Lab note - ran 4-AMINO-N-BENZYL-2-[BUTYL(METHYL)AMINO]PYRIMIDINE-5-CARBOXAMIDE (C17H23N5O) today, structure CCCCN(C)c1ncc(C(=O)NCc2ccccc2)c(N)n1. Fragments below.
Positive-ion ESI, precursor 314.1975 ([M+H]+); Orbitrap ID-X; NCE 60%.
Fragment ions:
<peak_mz>57.0447 68.0131 86.0964 91.0542 95.0240 97.0397 113.1074 134.0350 136.0745 151.0615 207.1244</peak_mz>
<RelativeIntensity>17 6 3 58 88 2 7 9 4 45 100</RelativeIntensity>
<ann>"" "" "C5H12N+" "C7H7+" "" "" "" "C6H4N3O+" "C6H8N4+" "C6H7N4O+" "C10H15N4O+"</ann>
